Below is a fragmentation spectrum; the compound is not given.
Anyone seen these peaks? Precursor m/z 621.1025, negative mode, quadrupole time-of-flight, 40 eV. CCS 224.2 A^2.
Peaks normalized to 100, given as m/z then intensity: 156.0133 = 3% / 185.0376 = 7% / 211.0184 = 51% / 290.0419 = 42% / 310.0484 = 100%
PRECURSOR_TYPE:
[2M-H]-
Mass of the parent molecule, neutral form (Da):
311.0551
Report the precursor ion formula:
C20H23F6N6O6S2-
Which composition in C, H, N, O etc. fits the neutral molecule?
C10H12F3N3O3S
Determine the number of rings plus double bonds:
5
Predicted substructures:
sulfonamide; urea; benzene ring; trifluoromethyl
Propose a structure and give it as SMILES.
NS(=O)(=O)c1ccc(CNC(=O)NCC(F)(F)F)cc1
Which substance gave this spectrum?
1-[(4-sulfamoylphenyl)methyl]-3-(2,2,2-trifluoroethyl)urea
